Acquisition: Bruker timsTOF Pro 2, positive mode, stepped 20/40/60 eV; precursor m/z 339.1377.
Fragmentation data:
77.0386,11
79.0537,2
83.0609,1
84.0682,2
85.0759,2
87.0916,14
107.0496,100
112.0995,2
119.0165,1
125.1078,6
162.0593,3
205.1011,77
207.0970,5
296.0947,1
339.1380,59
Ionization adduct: [M+H]+
Which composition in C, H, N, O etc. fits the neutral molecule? C16H22N2O4S
Substructure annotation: amide, sulfone, phenol, tertiary amine, benzene ring, piperazine
Can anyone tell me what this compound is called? 3-{4-[2-(4-hydroxyphenyl)acetyl]piperazin-1-yl}-1lambda6-thiolane-1,1-dione
SMILES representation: O=C(Cc1ccc(O)cc1)N1CCN(C2CCS(=O)(=O)C2)CC1
